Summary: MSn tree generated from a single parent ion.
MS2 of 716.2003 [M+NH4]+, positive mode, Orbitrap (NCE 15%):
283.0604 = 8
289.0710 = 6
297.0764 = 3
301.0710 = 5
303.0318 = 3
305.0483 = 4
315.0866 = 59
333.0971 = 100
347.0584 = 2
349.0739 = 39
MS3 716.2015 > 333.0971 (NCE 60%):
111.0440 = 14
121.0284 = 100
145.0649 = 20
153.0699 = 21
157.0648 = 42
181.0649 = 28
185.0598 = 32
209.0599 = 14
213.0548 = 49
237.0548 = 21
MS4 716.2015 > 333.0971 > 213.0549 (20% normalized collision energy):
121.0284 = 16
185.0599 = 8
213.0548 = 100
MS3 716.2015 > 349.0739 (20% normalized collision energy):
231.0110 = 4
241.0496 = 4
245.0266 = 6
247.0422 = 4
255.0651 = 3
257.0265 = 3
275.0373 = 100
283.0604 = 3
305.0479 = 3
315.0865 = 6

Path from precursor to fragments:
C34H38NO14S+ -(C17H21NO7S)-> C17H17O7+ -(C4H8O4)-> C13H9O3+
C34H38NO14S+ -(C17H21NO8)-> C17H17O6S+
- What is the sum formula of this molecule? C34H34O14S
- Assign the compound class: Organoheterocyclic compounds > Naphthopyrans > Naphthopyranones
- Name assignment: (-)-BE-52440A
- Canonical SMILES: COC(=O)CC1CC2(SC34CC(CC(=O)OC)OC(C)C3(O)C(=O)c3c(O)cccc3C4=O)C(=O)c3cccc(O)c3C(=O)C2(O)C(C)O1
